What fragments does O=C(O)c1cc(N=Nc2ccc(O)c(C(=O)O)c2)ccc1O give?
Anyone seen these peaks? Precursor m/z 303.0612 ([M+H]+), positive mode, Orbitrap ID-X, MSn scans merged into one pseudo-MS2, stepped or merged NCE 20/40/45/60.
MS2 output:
62.015:12 63.023:27 81.033:10 91.018:79 119.013:72 137.023:22 165.029:8 183.056:8 211.050:13 267.040:10 285.051:26 303.061:100
